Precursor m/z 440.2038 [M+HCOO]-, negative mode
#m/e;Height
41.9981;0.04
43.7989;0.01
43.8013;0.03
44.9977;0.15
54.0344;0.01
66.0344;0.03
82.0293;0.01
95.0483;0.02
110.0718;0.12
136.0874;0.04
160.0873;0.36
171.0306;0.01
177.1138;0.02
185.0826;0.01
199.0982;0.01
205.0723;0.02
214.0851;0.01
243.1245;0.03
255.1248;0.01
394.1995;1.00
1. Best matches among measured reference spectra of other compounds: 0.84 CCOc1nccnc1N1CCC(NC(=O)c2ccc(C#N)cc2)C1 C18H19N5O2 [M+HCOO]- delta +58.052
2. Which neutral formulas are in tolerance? C18H35FNO3PS (-0.8 ppm), C14H30ClN7O4 (+2.1 ppm), C20H25N7O2 (-3.5 ppm); 31 CHNOPSFCl formulas within 5 ppm
3. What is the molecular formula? C20H25N7O2
4. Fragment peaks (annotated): 394.1995 C20H24N7O2-, 160.0873 C9H10N3-, 110.0718 C5H8N3-
5. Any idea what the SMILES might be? Cc1cc(N2CCCC(NC(=O)c3cnc4c(cnn4C(C)C)c3)C2=O)n(C)n1
6. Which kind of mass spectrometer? Orbitrap ID-X
7. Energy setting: merged NCE 15/20/60
